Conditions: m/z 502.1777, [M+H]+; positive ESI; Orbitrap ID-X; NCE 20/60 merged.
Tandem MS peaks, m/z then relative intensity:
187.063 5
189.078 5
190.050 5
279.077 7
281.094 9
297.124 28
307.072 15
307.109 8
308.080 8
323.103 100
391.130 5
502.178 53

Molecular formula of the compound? C28H24FN3O5. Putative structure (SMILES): COc1cc2nccc(Oc3ccc(NC(=O)C4(C(=O)Nc5ccc(F)cc5)CC4)cc3)c2cc1OC. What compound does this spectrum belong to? Cabozantinib.
